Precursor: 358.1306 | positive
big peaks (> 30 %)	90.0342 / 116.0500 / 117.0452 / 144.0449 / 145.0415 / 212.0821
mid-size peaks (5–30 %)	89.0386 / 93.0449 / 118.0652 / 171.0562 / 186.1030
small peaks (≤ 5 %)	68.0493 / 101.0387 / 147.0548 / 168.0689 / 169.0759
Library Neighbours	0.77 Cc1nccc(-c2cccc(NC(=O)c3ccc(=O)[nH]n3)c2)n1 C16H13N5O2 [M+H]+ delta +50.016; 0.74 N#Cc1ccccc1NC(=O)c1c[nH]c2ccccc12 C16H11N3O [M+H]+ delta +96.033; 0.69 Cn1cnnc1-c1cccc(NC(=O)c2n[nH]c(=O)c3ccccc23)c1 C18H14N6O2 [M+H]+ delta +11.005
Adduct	[M+H]+
Formula	C20H15N5O2
Smiles	c1ccc2c(C(=O)Nc3cccc(-c4ccnc(C)n4)c3)n[nH]c(=O)c2c1
Name	N-[3-(2-methylpyrimidin-4-yl)phenyl]-4-oxo-3,4-dihydrophthalazine-1-carboxamide
Instrument	Bruker timsTOF Pro 2
Collision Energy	60 eV
Ccs	196.3
